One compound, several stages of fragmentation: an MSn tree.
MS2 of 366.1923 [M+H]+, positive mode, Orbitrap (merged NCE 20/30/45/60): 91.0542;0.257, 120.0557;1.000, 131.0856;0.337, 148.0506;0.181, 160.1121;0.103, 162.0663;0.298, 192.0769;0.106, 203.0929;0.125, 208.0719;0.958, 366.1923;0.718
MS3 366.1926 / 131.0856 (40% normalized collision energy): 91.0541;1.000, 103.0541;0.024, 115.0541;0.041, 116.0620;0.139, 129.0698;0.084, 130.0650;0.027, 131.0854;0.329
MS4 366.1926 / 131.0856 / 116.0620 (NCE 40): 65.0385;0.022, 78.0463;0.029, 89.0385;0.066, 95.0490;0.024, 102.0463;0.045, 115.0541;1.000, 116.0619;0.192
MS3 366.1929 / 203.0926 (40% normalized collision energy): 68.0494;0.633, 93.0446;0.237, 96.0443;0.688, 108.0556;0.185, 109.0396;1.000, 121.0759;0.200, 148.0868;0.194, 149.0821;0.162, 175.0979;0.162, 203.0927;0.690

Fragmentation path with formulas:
C20H24N5O2+, minus C10H13N5O2 gives C10H11+, minus CH3 gives C9H8+
C20H24N5O2+, minus C10H13NO gives C10H11N4O+
{"formula": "C20H23N5O2", "smiles": "Cc1oc(-c2cnn(C)c2)nc1C(=O)N1CC(CN)C(c2ccccc2)C1"}
